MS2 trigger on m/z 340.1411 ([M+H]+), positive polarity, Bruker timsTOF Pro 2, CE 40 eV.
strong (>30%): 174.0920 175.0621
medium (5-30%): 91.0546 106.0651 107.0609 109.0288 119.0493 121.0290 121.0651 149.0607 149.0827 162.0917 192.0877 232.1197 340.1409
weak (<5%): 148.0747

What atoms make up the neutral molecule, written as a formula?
C17H17N5O3
Can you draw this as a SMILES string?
Cc1cc(C)n2nc(C(=O)NCC3COc4ccccc4O3)nc2n1
